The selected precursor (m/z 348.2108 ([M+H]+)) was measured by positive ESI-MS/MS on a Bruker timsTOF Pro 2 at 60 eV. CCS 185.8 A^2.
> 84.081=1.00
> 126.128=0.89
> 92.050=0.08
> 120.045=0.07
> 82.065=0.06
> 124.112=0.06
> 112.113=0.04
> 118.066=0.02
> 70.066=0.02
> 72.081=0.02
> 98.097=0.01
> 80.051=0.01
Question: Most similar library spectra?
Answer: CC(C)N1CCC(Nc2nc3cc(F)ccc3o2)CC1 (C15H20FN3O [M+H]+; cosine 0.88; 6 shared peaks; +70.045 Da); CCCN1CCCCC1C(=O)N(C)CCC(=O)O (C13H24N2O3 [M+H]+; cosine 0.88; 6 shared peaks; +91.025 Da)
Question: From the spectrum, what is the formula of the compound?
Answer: C19H29N3OS
Question: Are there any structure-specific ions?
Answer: 84.081 = tetrahydropyridinium (piperidine type)
Question: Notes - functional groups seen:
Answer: amide, tertiary amine, aniline nitrogen, thioether, benzene ring, piperidine
Question: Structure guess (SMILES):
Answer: CC(C)N1CCC(Nc2cccc(C(=O)N3CCSCC3)c2)CC1
